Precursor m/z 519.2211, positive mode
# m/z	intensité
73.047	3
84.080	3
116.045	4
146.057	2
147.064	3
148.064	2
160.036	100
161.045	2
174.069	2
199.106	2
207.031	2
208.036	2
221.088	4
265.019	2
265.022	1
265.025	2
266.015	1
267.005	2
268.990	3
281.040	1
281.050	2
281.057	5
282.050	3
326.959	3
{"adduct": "[2M+Na]+", "neutral_mass": "248.1161", "formula": "C13H16N2O3", "fragments": "160.036 C7H7NNaO2+", "name": "1-(6-methylpyridine-2-carbonyl)piperidine-2-carboxylic acid", "smiles": "Cc1cccc(C(=O)N2CCCCC2C(=O)O)n1", "instrument": "Bruker timsTOF Pro 2", "collision_energy": "60 eV", "ccs": "216.4"}
